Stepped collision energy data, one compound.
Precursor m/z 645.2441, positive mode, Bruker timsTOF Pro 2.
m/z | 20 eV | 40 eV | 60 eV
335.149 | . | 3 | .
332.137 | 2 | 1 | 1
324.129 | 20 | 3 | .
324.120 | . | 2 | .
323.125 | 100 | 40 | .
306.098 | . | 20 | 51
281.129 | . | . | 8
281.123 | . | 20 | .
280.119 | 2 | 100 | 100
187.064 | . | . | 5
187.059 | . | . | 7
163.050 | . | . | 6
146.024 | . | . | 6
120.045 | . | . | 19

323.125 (C16H15N6O2+) rules the low-energy spectrum, and 280.119 (C15H14N5O+) rules the high-energy one.
1. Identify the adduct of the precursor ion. [2M+H]+
2. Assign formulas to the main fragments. 323.125 C16H15N6O2+; 306.098 C16H12N5O2+; 280.119 C15H14N5O+; 120.045 C7H6NO+
3. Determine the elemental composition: C16H14N6O2
4. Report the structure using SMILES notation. N(C(=O)c1cccc(NC(N)=O)c1)c1cccc(-c2nnc[nH]2)c1
5. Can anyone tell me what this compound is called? 3-(carbamoylamino)-N-[3-(4H-1,2,4-triazol-3-yl)phenyl]benzamide
